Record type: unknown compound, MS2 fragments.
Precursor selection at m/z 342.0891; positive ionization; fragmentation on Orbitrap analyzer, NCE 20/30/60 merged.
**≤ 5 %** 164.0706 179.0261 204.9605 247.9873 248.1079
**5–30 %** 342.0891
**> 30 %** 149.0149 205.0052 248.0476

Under [M+H]+, neutral M equals 342.0891 - 1.0073 = 341.0818 Da.
Mass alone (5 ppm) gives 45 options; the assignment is C19H16ClNO3, error -0.1 ppm, RDBE 12.
The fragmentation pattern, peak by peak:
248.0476 C13H11ClNO2+, loss of C6H6O
205.0052 C11H6ClO2+, loss of C8H11NO
149.0149 C9H6Cl+, loss of C10H11NO3
The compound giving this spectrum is 5-(4-chlorophenyl)-N-(2-phenoxyethyl)furan-2-carboxamide, C19H16ClNO3, SMILES O=C(NCCOc1ccccc1)c1ccc(-c2ccc(Cl)cc2)o1.
Isomeric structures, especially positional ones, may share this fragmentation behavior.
